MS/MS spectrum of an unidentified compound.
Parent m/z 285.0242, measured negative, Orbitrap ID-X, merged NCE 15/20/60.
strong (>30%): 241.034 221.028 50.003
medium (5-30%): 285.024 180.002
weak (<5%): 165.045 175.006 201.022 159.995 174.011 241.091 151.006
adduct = [M-H]-
neutral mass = 286.0321
precursor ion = C12H8ClF2N2O2-
fragments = 241.034 C11H8ClF2N2-; 221.028 C11H7ClFN2-
neutral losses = CO2 (carbon dioxide) to 241.034
formula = C12H9ClF2N2O2
rdbe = 8
groups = carboxylic acid; benzene ring; pyrazole; aryl chloride
name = 1-(3-chlorophenyl)-5-(difluoromethyl)-3-methyl-1H-pyrazole-4-carboxylic acid
smiles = Cc1nn(-c2cccc(Cl)c2)c(C(F)F)c1C(=O)O
